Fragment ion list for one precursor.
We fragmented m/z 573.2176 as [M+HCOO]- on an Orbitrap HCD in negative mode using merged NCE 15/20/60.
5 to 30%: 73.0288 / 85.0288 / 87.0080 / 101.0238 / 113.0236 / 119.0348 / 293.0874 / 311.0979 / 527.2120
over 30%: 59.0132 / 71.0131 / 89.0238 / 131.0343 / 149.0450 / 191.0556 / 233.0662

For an [M+HCOO]- ion, the uncharged species has mass 573.2176 - 44.9982 = 528.2194 Da.
There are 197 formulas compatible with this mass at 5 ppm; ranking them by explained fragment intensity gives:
C22H28N10O6 +0.1 ppm, 100%
C26H37FO8S +0.2 ppm, 100%
C19H37N4O11P -0.5 ppm, 100%
C25H36O12 -2.4 ppm, 100%
Candidate C25H36O12 preferred (-2.4 ppm, RDBE 8); candidates such as C22H28N10O6 achieve the same coverage only with more heteroatom kinds.
Consistent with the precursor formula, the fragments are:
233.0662 C9H13O7-, loss of C17H24O7
191.0556 C7H11O6-, loss of C19H26O8
149.0450 C5H9O5-, loss of C21H28O9
131.0343 C5H7O4-, loss of C21H30O10
89.0238 C3H5O3-, loss of C23H32O11
71.0131 C3H3O2-, loss of C23H34O12
59.0132 C2H3O2-, loss of C24H34O12; acetate or sugar cross-ring ion
Observed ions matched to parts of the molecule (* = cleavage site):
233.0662 *OC1C(OC(*)CCO)OC(CO)C(O)C1O
191.0556 *C(O)C(*)OC1OCC(O)C(O)C1O
149.0450 *OC1OCC(O)C(O)C1O
131.0343 *C1OCC(O)C(O)C1O
Best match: Coreoside b (C25H36O12), SMILES OCC=CC#CC#CC=CCCC(CCO)OC1OC(CO)C(O)C(O)C1OC1OCC(O)C(O)C1O
